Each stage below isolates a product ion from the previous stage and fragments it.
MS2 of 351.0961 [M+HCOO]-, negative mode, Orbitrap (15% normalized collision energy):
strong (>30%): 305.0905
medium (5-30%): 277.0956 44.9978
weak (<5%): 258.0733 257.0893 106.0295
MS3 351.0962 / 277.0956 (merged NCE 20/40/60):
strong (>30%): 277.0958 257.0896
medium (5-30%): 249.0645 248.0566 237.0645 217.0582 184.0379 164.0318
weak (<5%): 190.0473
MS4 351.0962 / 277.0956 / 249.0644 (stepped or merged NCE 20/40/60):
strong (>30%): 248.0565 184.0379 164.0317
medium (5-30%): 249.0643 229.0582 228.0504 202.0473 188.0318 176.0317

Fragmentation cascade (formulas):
C17H14F3N2O3-, minus C2H2O3 gives C15H12F3N2-, minus C2H4 gives C13H8F3N2-
Question: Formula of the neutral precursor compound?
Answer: C16H13F3N2O
Question: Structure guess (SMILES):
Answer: N#CC1(CC(=O)NCC#Cc2ccc(C(F)(F)F)cc2)CC1
